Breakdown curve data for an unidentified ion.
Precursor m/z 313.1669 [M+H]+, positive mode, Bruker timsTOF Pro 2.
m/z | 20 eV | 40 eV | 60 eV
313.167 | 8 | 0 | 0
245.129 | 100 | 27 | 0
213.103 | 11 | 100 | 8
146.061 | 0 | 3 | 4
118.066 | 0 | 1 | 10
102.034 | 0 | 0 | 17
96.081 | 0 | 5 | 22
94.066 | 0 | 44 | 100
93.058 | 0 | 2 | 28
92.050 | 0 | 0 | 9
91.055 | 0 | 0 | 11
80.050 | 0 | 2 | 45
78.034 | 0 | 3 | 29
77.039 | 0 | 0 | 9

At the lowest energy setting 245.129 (C14H17N2O2+) is the base peak; at the highest, 94.066 (C6H8N+) is.
Can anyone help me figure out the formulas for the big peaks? 245.129 C14H17N2O2+; 213.103 C13H13N2O+; 102.034 C7H4N+; 96.081 C6H10N+; 94.066 C6H8N+; 93.058 C6H7N+; 91.055 C7H7+; 80.050 C5H6N+. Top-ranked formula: C17H20N4O2. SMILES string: COC1CC(c2ncc[nH]2)N(CCOc2ccc(C#N)cc2)C1.
